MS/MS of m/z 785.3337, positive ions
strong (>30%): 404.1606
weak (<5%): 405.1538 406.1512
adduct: [2M+Na]+
neutral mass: 381.1722
formula: C18H27N3O4S
smiles: Cc1cc(C)c(S(=O)(=O)N2CCN(C(=O)N3CCOCC3)CC2)c(C)c1
instrument: Bruker timsTOF Pro 2
collision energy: 60 eV
ccs: 274.4
